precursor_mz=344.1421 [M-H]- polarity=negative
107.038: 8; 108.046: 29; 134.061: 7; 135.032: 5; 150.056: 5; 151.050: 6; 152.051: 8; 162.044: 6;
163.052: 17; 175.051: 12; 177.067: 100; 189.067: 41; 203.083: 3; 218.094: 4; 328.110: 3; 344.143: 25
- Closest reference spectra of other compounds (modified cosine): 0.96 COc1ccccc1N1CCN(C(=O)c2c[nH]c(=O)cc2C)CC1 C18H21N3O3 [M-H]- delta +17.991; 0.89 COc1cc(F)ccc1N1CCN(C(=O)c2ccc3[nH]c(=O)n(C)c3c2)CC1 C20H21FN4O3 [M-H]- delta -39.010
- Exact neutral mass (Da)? 345.1489
- Candidate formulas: C13H23F4N3OS (-1.2 ppm), C18H20FN3O3 (+1.5 ppm), C15H21F2N3O4 (-1.8 ppm), C16H25FNO4P (-3.3 ppm), C14H24F4NO2P (+3.8 ppm); 59 CHNOPSFCl formulas within 10 ppm
- Molecular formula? C18H20FN3O3
- Fragment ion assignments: 189.067 C10H9N2O2-, 177.067 C9H9N2O2-, 108.046 C6H6NO-
- Total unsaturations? 10
- Does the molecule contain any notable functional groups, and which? amide, methoxy, aniline nitrogen, benzene ring, pyridine, piperazine, aryl fluoride
- Structure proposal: COc1cc(F)ccc1N1CCN(C(=O)c2c[nH]c(=O)cc2C)CC1
- Which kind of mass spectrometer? Bruker timsTOF Pro 2
- Energy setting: 40 eV
- Collision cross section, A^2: 190.3
